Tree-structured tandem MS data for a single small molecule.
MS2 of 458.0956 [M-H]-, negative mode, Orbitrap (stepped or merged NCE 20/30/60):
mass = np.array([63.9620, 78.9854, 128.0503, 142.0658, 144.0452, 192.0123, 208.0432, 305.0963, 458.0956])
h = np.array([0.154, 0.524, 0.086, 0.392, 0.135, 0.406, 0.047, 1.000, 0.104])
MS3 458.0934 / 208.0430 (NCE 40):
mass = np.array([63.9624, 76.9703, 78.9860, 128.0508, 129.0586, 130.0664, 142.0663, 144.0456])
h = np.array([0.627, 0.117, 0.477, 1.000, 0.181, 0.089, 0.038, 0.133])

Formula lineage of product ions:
C22H21ClN3O4S-, minus C12H11ClN2O2 gives C10H10NO2S-
Identify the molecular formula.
C22H22ClN3O4S
What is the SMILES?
O=C(CS(=O)(=O)c1cn(CC(=O)N2CCCC2)c2ccccc12)Nc1cccc(Cl)c1
